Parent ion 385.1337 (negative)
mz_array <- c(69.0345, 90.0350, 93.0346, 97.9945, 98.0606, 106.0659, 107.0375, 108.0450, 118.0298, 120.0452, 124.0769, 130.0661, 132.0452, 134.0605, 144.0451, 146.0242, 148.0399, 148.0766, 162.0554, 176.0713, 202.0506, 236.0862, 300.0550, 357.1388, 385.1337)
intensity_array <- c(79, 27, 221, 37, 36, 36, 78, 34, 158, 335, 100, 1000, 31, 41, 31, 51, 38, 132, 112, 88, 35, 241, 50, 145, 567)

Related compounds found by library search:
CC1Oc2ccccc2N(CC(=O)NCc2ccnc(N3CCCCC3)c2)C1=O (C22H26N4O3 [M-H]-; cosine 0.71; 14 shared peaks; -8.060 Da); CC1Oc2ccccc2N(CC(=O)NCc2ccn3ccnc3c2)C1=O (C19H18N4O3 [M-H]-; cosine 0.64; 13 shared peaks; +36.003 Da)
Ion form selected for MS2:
[M-H]-
Theoretical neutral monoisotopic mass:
386.1413
Formulas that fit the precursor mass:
C19H22N4O3S (-0.7 ppm), C19H28ClO4P (-1.0 ppm), C19H19F5N2O (-2.0 ppm), C15H25ClF2N2O5 (-2.7 ppm), C21H23ClF4 (-3.8 ppm); 58 CHNOPSFCl formulas within 5 ppm
Chemical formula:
C19H22N4O3S
Top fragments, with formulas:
357.1388 C18H21N4O2S-, 130.0661 C9H8N-, 120.0452 C7H6NO-, 118.0298 C7H4NO-, 93.0346 C6H5O-
Can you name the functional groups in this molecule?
amide, lactam, benzene ring, piperidine, thiazole
Predicted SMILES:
CC1Oc2ccccc2N(CC(=O)NC2CCN(c3nccs3)CC2)C1=O
MS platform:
Orbitrap ID-X, MSn scans merged into one pseudo-MS2
Energy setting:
merged NCE 20/30/40/60
